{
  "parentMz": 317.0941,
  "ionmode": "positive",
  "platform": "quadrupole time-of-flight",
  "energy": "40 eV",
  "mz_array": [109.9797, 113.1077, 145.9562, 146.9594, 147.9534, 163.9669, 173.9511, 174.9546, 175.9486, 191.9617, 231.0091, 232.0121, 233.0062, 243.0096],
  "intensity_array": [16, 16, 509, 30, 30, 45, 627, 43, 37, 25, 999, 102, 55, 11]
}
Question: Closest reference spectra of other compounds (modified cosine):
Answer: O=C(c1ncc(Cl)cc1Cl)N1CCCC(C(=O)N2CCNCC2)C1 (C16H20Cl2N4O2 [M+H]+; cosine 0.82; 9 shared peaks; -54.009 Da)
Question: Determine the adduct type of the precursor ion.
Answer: [M+H]+
Question: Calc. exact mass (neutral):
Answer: 316.0858
Question: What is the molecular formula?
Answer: C13H18Cl2N4O
Question: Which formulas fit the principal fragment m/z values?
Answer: 231.0091 C9H9Cl2N2O+, 173.9511 C6H2Cl2NO+, 145.9562 C5H2Cl2N+
Question: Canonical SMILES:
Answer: CN(CCN1CCNCC1)C(=O)c1ncc(Cl)cc1Cl
